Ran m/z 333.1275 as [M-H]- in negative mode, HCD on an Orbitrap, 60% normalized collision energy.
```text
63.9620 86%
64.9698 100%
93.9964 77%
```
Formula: C17H22N2O3S
Precursor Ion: C17H21N2O3S-
Smiles: CNS(=O)(=O)C1CCN(C(=O)c2ccc3c(c2)CCC=C3)CC1
